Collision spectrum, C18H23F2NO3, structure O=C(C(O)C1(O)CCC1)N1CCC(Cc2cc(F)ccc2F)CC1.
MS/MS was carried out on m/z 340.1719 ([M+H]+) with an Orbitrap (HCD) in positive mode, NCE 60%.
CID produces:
55.054 (43, C4H7+), 56.049 (2, C3H6N+), 67.054 (7, C5H7+), 81.070 (3, C6H9+), 83.049 (10, C5H7O+), 84.081 (2, C5H10N+), 94.065 (3, C6H8N+), 108.081 (4, C7H10N+), 120.081 (2, C8H10N+), 122.096 (3, C8H12N+), 127.035 (100, C7H5F2+), 133.045 (4, C9H6F+), 134.097 (6, C9H12N+), 141.051 (11, C8H7F2+), 148.112 (4, C10H14N+), 153.051 (42, C9H7F2+), 167.067 (5, C10H9F2+), 181.083 (2, C11H11F2+), 196.094 (2, C11H12F2N+), 212.125 (9, C12H16F2N+)
